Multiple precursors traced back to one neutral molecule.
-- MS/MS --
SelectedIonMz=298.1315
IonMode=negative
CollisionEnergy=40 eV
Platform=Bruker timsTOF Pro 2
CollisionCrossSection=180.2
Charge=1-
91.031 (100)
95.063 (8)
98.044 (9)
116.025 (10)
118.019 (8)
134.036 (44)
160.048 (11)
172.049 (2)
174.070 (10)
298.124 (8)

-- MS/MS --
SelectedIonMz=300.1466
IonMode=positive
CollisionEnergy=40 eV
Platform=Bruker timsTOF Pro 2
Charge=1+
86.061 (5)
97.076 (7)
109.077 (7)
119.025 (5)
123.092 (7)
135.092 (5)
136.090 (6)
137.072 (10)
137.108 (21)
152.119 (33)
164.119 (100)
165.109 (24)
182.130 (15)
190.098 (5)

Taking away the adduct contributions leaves 299.1388 from 298.1315 as [M-H]-, 299.1393 from 300.1466 as [M+H]+.
- Formula: C15H17N5O2
- For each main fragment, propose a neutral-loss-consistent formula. from the [M-H]- precursor, 134.036 C6H4N3O-; 116.025 C6H2N3-; 95.063 C5H7N2-; 91.031 C5H3N2-
- Structure, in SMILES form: CCn1ccnc1C1OCCC1NC(=O)c1cc(C#N)c[nH]1
